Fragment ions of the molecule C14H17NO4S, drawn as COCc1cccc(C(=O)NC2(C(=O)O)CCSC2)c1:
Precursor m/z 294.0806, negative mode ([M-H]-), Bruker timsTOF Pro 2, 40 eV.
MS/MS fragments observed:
strong (>30%): 163.0765 204.1034 [C12H14NO2-]
medium (5-30%): 121.0661 [C8H9O-] 172.0777 [C11H10NO-]
weak (<5%): 157.0531 189.0789 [C11H11NO2-]
